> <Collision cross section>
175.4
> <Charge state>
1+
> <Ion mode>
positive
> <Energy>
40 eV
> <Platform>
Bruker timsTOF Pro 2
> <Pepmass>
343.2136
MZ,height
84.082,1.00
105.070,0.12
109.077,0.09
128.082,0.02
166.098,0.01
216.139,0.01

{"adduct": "[M+H]+", "formula": "C19H26N4O2", "name": "1-(2-{5-[(dimethylamino)methyl]-1,3,4-oxadiazol-2-yl}piperidin-1-yl)-2-(2-methylphenyl)ethan-1-one", "smiles": "Cc1ccccc1CC(=O)N1CCCCC1c1nnc(CN(C)C)o1"}
